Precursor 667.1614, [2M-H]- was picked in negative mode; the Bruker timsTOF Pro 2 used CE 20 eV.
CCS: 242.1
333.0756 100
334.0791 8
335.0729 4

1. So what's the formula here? C15H15ClN4O3
